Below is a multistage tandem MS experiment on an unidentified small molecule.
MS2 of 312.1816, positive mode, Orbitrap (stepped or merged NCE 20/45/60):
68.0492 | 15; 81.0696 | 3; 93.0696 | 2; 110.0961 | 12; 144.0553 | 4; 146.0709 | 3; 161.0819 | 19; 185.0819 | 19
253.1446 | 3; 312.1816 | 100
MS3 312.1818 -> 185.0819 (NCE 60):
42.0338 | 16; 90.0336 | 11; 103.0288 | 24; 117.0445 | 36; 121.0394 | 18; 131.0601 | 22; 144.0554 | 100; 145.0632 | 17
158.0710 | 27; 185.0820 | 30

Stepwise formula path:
C17H22N5O+ -(C7H13NO)-> C10H9N4+
Which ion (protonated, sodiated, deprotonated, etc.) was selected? [M+H]+. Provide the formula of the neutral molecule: C17H21N5O. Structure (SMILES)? n1c(C)nc2cnccc2c1N1C(C)CC2CN(C(C)=O)CC21. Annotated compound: 1-(2-methyl-1-{2-methylpyrido[3,4-d]pyrimidin-4-yl}-octahydropyrrolo[2,3-c]pyrrol-5-yl)ethan-1-one.
